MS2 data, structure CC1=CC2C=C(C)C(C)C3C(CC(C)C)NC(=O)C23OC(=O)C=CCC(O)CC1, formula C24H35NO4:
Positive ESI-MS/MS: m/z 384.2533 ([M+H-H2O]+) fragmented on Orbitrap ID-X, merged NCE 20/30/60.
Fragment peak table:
tall (above 30% of base peak) | 384.254, 119.085
medium (5-30%) | 366.242, 316.228, 271.170, 232.170, 218.154, 162.091, 105.070, 93.070, 91.054, 86.096
